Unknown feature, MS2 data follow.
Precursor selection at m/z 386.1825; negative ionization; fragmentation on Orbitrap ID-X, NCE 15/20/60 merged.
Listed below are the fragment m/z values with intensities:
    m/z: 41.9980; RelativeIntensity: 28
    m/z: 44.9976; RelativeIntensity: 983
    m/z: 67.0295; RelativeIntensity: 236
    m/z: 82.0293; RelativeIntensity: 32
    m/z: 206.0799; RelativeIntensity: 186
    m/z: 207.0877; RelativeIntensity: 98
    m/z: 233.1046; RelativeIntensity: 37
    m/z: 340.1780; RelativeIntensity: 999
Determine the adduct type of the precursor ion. [M+HCOO]-. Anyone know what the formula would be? C18H23N5O2. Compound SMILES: Cc1ccc(N2CCN(CC(=O)NCCCn3ccnc3)C2=O)cc1.
